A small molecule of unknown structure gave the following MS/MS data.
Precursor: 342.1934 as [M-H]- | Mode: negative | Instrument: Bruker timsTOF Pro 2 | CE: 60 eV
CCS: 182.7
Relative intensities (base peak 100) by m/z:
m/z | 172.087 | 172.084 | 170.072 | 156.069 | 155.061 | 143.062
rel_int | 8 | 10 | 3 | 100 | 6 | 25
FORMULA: C18H25N5O2
SMILES: CC(CNC(=O)NCc1ccc(-c2ccn[nH]2)cc1)N1CCOCC1
NAME: 1-[2-(morpholin-4-yl)propyl]-3-{[4-(1H-pyrazol-5-yl)phenyl]methyl}urea
